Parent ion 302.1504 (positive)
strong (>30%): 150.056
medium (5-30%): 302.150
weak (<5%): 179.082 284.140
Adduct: [M+H]+
Formula: C16H19N3O3
Smiles: Cc1cc(C)c(C(=O)NCc2noc3c2CCCC3)c(=O)[nH]1
Instrument: Bruker timsTOF Pro 2
Collision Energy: 20 eV
Ccs: 171.1
